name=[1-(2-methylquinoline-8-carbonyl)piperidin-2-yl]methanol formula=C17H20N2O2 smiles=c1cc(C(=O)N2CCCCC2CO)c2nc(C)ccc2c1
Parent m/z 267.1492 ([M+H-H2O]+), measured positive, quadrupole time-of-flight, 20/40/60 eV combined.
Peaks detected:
Mz:267.1499, ab:100, id:C17H19N2O+
Mz:170.0608, ab:41, id:C11H8NO+
Mz:115.0550, ab:30
Mz:142.0656, ab:21, id:C10H8N+
Mz:169.0764, ab:2, id:C11H9N2+
CCS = 165.6
